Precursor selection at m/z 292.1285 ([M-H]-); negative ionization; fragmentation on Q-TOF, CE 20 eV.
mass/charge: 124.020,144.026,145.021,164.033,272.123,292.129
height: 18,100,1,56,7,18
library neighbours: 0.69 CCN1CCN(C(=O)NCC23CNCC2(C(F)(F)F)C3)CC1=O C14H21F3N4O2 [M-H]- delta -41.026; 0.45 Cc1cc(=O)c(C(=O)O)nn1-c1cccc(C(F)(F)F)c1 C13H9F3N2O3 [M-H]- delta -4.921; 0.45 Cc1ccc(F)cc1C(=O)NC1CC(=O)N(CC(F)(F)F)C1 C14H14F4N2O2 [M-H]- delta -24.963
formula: C12H18F3N3O2
fragments: 164.033 C6H5F3NO-; 144.026 C6H4F2NO-; 124.020 C6H3FNO-
smiles: CC(C)=CCNC(=O)NC1CC(=O)N(CC(F)(F)F)C1
